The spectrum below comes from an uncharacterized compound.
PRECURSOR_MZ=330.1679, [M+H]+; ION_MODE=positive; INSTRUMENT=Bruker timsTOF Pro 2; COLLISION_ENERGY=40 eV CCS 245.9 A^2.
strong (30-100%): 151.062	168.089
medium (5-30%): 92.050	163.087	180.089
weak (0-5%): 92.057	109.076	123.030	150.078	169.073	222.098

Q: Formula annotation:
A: C15H19N7O2
Q: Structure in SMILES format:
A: O=C(CCNC(=O)c1nc2n(n1)CCCN2)NCc1cccnc1
Q: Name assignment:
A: N-[(pyridin-3-yl)methyl]-3-({4H,5H,6H,7H-[1,2,4]triazolo[1,5-a]pyrimidin-2-yl}formamido)propanamide
